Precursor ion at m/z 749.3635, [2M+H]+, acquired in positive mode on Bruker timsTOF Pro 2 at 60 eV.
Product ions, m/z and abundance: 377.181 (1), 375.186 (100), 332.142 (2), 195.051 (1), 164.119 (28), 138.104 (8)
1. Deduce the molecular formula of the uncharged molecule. C19H26N4O2S
2. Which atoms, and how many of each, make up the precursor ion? C38H53N8O4S2+
3. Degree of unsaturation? 9
4. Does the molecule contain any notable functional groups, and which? sulfonamide, benzene ring
5. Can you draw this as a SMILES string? CC(NS(=O)(=O)c1ccc2c(c1)CCCC2)c1nnc2n1CCCCC2
